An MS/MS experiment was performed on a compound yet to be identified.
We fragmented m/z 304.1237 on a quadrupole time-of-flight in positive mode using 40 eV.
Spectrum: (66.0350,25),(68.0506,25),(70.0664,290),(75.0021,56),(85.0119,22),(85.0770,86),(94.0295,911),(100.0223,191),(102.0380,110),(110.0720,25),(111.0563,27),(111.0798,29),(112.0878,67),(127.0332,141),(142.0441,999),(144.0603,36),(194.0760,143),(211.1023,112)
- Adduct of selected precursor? [M+H]+
- Anyone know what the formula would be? C14H17N5OS
- Annotation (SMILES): O=C(NC1(CNc2nc(C3CC3)ns2)CC1)c1ccc[nH]1
